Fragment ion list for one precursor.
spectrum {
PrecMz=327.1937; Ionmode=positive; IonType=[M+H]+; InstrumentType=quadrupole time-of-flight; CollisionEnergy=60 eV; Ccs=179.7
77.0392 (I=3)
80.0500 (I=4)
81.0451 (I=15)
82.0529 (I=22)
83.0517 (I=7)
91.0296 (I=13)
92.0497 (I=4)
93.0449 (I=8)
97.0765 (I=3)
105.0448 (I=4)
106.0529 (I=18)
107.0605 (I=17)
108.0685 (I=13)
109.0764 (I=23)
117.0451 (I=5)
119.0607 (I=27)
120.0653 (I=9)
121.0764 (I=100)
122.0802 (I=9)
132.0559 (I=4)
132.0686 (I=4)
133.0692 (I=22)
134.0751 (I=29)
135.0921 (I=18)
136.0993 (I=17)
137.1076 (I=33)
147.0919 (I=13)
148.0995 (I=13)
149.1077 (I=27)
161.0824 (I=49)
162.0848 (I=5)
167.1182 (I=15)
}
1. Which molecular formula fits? C17H22N6O
2. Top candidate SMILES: CCn1ccnc1C1OCCC1CNc1nnc(C)c(C)c1C#N
